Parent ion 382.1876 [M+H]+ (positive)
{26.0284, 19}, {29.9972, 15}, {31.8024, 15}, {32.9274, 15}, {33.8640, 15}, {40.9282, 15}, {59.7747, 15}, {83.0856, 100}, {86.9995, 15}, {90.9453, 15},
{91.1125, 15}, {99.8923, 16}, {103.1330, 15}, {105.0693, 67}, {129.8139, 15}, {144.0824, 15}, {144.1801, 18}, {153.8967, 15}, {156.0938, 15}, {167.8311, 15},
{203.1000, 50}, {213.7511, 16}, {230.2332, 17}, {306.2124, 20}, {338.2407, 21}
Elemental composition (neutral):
C20H23N5O3
Identify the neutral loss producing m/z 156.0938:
C8H12N5O3
Identify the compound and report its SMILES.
CC(NC(=O)c1cccn2nnnc12)C(OC1CCOCC1)c1ccccc1
MS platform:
Bruker timsTOF Pro 2
CE:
20/40/60 eV combined
Collision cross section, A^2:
256.2
